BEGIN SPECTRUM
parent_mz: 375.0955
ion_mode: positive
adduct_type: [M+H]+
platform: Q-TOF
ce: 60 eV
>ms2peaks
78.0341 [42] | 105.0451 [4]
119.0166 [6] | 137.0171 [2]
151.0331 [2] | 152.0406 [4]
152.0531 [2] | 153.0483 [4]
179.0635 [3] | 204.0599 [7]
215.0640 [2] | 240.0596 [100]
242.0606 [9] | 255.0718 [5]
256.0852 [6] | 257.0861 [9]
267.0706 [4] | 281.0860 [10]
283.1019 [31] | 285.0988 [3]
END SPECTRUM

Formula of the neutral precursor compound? C17H18N4O2S2. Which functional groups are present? aniline nitrogen, pyridine, thiophene, pyrimidine. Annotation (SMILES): Cc1sc2nc(-c3cccnc3)nc(NC3CCS(=O)(=O)C3)c2c1C.
